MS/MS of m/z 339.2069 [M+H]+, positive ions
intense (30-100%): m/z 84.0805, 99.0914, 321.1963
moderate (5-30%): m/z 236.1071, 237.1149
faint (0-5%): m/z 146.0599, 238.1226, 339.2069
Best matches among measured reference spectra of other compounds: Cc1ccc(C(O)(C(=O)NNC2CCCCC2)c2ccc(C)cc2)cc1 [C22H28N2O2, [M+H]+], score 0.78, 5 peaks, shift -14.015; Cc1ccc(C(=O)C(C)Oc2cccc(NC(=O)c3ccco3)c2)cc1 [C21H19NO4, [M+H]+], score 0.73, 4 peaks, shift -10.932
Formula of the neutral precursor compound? C21H26N2O2
Fragmentation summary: 321.1963 C21H25N2O+, 99.0914 C5H11N2+, 84.0805 C5H10N+
Fingerprint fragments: 84.0805 = tetrahydropyridinium (piperidine type)
Which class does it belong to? Benzenoids > Benzene and substituted derivatives > Diphenylmethanes
Enter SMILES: Cc1cccc(C(O)(C(=O)NN2CCCCC2)c2cccc(C)c2)c1
Instrument: Orbitrap ID-X
Energy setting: NCE 15%
